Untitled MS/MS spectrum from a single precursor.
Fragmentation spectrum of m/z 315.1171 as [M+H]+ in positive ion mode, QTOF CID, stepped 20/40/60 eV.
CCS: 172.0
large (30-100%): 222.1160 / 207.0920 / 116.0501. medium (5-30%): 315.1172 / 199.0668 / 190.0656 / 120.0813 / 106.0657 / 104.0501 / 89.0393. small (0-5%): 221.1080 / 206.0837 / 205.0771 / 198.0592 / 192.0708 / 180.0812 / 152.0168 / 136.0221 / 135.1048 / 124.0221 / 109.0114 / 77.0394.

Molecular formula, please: C17H18N2O2S. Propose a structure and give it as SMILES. CCS(=O)(=O)c1ccccc1N(C)Cc1ccc(C#N)cc1. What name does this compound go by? 4-({[2-(ethanesulfonyl)phenyl](methyl)amino}methyl)benzonitrile.
